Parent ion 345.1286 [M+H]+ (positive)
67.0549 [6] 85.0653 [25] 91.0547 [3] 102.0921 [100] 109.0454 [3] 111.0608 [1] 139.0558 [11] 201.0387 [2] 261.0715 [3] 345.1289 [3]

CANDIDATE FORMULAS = C15H21FN2O4S (+2.1 ppm), C26H16O (+3.5 ppm), C15H16N6O4 (-5.8 ppm); 83 CHNOPSFCl formulas within 10 ppm
FORMULA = C15H21FN2O4S
SMILES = CC(NC(=O)NC1CCOCC1)c1ccc(S(C)(=O)=O)c(F)c1
INSTRUMENT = Bruker timsTOF Pro 2
COLLISION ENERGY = stepped 20/40/60 eV
CCS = 178.7
